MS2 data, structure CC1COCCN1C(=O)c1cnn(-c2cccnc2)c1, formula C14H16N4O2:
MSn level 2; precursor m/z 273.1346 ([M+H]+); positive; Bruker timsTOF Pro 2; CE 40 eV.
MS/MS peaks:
> 78.0346   4 C5H4N+
> 79.0422   7 C5H5N+
> 105.0456   14
> 117.0457   7
> 119.0617   5
> 121.0405   11 C6H5N2O+
> 144.0567   18 C8H6N3+
> 145.0404   100 C8H5N2O+
> 172.0514   95 C9H6N3O+
> 174.0666   9 C9H8N3O+
> 231.0888   9 C11H11N4O2+
> 273.1355   38 C14H17N4O2+
